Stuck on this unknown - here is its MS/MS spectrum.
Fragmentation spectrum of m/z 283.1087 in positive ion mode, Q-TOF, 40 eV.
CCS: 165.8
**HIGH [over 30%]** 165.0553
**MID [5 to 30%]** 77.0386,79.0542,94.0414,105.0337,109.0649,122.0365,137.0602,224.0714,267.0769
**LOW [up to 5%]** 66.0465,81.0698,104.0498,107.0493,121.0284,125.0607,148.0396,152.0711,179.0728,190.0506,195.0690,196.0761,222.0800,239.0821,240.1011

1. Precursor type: [M+H]+
2. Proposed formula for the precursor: C16H15N2O3+
3. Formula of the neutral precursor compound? C16H14N2O3
4. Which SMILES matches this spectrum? COc1ccc(-c2nnc(-c3ccccc3)o2)cc1OC
